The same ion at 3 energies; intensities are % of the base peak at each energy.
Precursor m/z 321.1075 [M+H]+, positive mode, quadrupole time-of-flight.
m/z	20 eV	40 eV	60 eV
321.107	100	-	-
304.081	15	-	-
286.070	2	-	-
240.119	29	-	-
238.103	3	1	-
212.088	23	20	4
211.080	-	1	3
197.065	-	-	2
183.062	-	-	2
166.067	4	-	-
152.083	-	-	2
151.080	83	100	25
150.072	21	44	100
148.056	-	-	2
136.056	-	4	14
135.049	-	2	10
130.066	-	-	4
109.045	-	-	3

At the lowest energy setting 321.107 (C16H18FN2O2S+) is the base peak; at the highest, 150.072 (C9H9FN+) is.
1. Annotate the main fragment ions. 304.081 C16H15FNO2S+, 240.119 C16H15FN+, 212.088 C14H11FN+, 150.072 C9H9FN+, 136.056 C8H7FN+
2. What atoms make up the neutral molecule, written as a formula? C16H17FN2O2S
3. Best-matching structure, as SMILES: NS(=O)(=O)c1ccccc1CN1CCCc2cc(F)ccc21
